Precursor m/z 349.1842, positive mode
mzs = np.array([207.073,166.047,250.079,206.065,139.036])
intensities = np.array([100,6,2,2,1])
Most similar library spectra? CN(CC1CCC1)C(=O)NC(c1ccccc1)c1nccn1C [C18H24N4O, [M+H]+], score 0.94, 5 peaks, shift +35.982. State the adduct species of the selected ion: [M+H]+. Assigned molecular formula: C18H22F2N4O. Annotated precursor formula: C18H23F2N4O+. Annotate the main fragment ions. 207.073 C11H9F2N2+. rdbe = 9. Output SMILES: Cn1ccnc1C(NC(=O)NCC1CCCC1)c1ccc(F)c(F)c1. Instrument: Bruker timsTOF Pro 2. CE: 40 eV. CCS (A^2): 185.6.
